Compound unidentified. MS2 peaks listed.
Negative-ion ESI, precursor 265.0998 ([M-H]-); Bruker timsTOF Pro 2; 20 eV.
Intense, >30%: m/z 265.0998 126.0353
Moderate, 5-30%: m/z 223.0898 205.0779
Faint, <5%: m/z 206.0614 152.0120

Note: [M-H]- assumed; M = 265.0998 + 1.0073 = 266.1071 Da.
Formula: C13H15FN2O3, +1.5 ppm, RDBE 7 (one of 21 candidates at 10 ppm).
Given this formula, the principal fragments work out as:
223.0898 C11H12FN2O2-, loss of ketene (C2H2O)
205.0779 C11H10FN2O-, loss of C2H4O2
Bond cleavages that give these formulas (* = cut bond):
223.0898 *N1CCC(C(=O)Nc2cccc(F)c2O)C1
205.0779 *c1c(F)cccc1NC(=O)C1CCN(*)C1
Correct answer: CC(=O)N1CCC(C(=O)Nc2cccc(F)c2O)C1 with formula C13H15FN2O3
